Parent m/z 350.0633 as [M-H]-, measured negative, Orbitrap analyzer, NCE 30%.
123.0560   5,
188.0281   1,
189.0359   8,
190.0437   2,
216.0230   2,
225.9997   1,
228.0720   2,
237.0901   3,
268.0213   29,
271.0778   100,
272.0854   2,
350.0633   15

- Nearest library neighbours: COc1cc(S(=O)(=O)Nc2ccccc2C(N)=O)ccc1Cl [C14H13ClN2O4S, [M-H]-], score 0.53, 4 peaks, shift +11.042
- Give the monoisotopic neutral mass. 351.0711
- Give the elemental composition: C15H17N3O3S2
- PRECURSOR_FORMULA: C15H16N3O3S2-
- For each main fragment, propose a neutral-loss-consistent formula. 271.0778 C14H13N3OS-, 268.0213 C10H10N3O2S2-
- Structure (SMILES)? C=CCCC(=O)Nc1nc(-c2ccc(NS(C)(=O)=O)cc2)cs1
